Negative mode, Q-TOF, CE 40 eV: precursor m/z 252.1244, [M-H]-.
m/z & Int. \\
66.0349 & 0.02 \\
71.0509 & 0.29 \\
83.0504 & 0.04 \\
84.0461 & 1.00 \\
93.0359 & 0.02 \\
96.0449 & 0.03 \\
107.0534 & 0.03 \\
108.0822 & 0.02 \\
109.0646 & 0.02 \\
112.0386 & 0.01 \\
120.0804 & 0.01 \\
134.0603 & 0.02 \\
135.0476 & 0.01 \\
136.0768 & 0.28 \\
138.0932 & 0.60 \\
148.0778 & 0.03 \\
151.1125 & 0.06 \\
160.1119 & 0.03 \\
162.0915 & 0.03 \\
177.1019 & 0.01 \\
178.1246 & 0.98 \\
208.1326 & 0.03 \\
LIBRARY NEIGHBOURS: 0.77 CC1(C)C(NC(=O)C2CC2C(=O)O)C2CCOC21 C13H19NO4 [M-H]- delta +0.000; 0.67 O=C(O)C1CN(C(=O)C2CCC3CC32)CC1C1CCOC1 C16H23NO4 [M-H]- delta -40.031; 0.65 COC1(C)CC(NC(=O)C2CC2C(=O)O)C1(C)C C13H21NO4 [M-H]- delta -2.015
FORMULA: C13H19NO4
SMILES: CC1(C)C(NC(=O)C2(C(=O)O)CC2)C2CCOC21
